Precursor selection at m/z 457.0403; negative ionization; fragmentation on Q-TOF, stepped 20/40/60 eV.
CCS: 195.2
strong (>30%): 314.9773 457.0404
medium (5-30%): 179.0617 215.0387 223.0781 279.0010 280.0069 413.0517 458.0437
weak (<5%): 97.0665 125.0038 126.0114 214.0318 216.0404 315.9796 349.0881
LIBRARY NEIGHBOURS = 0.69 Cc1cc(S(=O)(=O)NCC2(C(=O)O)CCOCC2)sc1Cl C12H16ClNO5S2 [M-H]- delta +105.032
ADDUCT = [M-H]-
FORMULA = C19H20Cl2N2O5S
PRECURSOR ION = C19H19Cl2N2O5S-
GROUPS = carboxylic acid; amide; aniline nitrogen; sulfonamide; benzene ring; aryl chloride
NAME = 4-({4-chloro-3-[(3-chlorophenyl)sulfamoyl]phenyl}carbamoyl)-3,3-dimethylbutanoic acid
SMILES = CC(C)(CC(=O)O)CC(=O)Nc1ccc(Cl)c(S(=O)(=O)Nc2cccc(Cl)c2)c1
